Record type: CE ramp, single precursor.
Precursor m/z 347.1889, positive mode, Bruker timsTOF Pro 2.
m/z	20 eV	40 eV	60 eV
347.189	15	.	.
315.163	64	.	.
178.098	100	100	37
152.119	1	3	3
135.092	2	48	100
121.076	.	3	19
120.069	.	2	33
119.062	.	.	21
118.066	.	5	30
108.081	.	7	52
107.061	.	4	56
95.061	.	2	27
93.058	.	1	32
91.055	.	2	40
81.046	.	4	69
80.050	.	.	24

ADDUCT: [M+H]+
FRAGMENTS: 315.163 C17H20FN4O+, 121.076 C7H9N2+, 120.069 C7H8N2+, 107.061 C6H7N2+, 95.061 C5H7N2+
FORMULA: C18H23FN4O2
SMILES: COC(CNC(=O)N1CCC(c2c[nH]cn2)CC1)c1ccc(F)cc1
